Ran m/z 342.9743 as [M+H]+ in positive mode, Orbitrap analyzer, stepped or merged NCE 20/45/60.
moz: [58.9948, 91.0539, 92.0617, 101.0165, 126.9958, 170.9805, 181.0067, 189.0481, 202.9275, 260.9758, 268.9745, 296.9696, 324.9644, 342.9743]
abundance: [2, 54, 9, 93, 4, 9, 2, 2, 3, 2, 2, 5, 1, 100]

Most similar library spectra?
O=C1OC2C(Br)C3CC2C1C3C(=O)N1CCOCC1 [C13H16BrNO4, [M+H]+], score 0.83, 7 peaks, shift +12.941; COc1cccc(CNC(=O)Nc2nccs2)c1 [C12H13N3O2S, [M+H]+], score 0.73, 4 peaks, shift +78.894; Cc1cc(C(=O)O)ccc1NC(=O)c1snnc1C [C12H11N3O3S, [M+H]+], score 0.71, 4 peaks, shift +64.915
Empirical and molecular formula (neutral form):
C12H11BrN2O3S
Q: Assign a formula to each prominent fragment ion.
170.9805 C7H8Br+; 101.0165 C3H5N2S+; 91.0539 C7H7+
Structure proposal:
O=C(Nc1nccs1)C1C2CC3C(OC(=O)C31)C2Br
